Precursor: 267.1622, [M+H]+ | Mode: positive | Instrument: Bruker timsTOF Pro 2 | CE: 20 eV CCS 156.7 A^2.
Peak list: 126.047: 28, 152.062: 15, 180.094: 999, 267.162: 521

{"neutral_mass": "266.1543", "precursor_ion": "C13H20FN4O+", "fragments": "180.094 C9H11FN3+", "neutral_losses": "C4H9NO (morpholine) to 180.094", "formula": "C13H19FN4O", "rdbe": "6", "groups": "tertiary amine, morpholine, pyrrolidine, pyrimidine, aryl fluoride", "smiles": "c1(N2CCCC2CN2CCOCC2)ncc(F)cn1", "name": "4-{[1-(5-fluoropyrimidin-2-yl)pyrrolidin-2-yl]methyl}morpholine"}
